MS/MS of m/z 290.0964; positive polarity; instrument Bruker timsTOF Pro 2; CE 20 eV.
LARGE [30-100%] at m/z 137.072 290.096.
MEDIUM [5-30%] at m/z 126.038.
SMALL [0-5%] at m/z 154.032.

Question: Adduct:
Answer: [M+H]+
Question: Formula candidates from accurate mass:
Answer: C10H18ClF2NO4 (-0.4 ppm), C14H15N3O2S (+2.2 ppm), C12H17FNO4P (+4.2 ppm), C11H19ClF3NS (+4.3 ppm); 40 CHNOPSFCl formulas within 10 ppm
Question: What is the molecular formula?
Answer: C14H15N3O2S
Question: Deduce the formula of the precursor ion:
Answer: C14H16N3O2S+
Question: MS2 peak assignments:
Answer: 137.072 C7H9N2O+; 126.038 C6H8NS+
Question: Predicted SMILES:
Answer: CCc1nc(CC(=O)N2CCOc3ccncc32)cs1
